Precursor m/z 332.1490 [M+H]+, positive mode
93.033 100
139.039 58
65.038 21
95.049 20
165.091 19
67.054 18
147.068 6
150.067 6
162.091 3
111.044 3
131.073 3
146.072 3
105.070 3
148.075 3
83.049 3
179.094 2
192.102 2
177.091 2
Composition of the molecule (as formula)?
C18H21NO5
What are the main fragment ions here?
165.091 C10H13O2+; 139.039 C7H7O3+; 95.049 C6H7O+; 93.033 C6H5O+; 65.038 C5H5+
Report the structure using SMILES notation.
c12cc(OC)c(OC)cc1CN(C(C)c1ccc(C(=O)O)o1)CC2
MS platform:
Orbitrap ID-X
Energy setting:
60% (normalized)
